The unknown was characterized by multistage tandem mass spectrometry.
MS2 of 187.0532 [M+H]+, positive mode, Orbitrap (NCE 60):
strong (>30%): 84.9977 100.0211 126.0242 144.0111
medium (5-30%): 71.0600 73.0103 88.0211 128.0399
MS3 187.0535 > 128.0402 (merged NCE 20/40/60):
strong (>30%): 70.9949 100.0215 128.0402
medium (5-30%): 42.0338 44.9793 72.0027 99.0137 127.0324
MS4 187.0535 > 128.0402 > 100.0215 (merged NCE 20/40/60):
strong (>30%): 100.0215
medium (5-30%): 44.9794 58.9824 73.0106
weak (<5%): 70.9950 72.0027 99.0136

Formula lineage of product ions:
C7H11N2O2S+ -(C2H3O2)-> C5H8N2S+ -(CH2N)-> C4H6NS+
formula	C7H10N2O2S
smiles	N(C)(C)c1nc(C)c(C(=O)O)s1
